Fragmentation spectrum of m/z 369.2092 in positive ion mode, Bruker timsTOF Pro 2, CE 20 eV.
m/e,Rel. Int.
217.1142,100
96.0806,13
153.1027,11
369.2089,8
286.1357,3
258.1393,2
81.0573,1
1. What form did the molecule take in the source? [M+H]+
2. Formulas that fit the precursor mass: C21H25FN4O (+1.9 ppm), C13H26F6N4O (+2.3 ppm), C14H22F2N10 (+6.0 ppm), C16H34ClN2O3P (+6.4 ppm), C14H30FN4O4P (+8.3 ppm); 48 CHNOPSFCl formulas within 10 ppm
3. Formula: C21H25FN4O
4. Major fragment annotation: 286.1357 C16H17FN3O+, 217.1142 C13H14FN2+, 153.1027 C8H13N2O+, 96.0806 C6H10N+
5. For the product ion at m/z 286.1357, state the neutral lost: C5H9N
6. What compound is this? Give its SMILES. O=C(CN(C)CCC#C)N1CC(C)(C)C1c1nccn1-c1ccc(F)cc1
